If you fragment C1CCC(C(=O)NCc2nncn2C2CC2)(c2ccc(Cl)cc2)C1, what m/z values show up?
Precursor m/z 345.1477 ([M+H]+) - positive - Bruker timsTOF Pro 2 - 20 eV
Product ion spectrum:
{"mz": 110.071, "int": 3} (C5H8N3+)|{"mz": 122.072, "int": 3} (C6H8N3+)|
{"mz": 139.098, "int": 100} (C6H11N4+)|{"mz": 179.063, "int": 26} (C11H12Cl+)|
{"mz": 198.023, "int": 8}|{"mz": 345.148, "int": 94} (C18H22ClN4O+)
